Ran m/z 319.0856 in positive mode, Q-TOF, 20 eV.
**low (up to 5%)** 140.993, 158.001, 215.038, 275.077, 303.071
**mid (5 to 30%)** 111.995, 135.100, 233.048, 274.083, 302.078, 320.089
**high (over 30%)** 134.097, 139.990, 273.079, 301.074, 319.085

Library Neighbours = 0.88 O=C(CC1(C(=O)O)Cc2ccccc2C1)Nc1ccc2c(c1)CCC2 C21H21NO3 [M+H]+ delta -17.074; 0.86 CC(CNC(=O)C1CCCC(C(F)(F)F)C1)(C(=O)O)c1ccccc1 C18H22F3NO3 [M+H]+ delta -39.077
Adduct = [M+H]+
Neutral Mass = 318.0771
Formula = C16H15ClN2O3
Fragments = 301.074 C16H14ClN2O2+; 273.079 C15H14ClN2O+; 139.990 C6H3ClNO+; 134.097 C9H12N+; 111.995 C5H3ClN+
Groups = carboxylic acid; amide; benzene ring; pyridine; aryl chloride
Smiles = CC(C)(C(=O)O)c1ccc(NC(=O)c2ccc(Cl)cn2)cc1
